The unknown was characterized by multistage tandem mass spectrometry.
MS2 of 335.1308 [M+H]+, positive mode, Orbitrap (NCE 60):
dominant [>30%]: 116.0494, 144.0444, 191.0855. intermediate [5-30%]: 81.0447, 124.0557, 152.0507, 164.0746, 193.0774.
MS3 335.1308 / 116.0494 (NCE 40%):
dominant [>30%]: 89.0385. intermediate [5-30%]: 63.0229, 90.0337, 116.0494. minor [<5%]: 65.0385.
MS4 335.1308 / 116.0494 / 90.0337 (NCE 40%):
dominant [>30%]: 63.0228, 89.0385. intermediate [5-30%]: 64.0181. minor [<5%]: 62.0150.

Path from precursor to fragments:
C19H16FN4O+, minus C11H10FN3O gives C8H6N+, minus C2H2 gives C6H4N+
FORMULA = C19H15FN4O
SMILES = Cc1c(C#N)cccc1C(=O)Nc1ccc(-n2ccnc2C)c(F)c1
